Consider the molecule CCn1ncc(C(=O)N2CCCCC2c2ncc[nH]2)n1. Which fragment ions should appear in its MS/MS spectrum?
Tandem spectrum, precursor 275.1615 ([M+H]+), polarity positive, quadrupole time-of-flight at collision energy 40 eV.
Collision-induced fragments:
69.008:3 69.044:4[C3H5N2+] 81.044:10[C4H5N2+] 84.080:9[C5H10N+] 96.019:23[C3H2N3O+] 106.052:3[C6H6N2+] 107.061:9[C6H7N2+] 108.068:3[C6H8N2+] 119.060:5[C7H7N2+] 120.067:5[C7H8N2+] 124.051:100[C5H6N3O+] 133.077:4[C8H9N2+] 135.092:32[C8H11N2+] 207.124:2[C10H15N4O+]
CCS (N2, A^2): 164.9
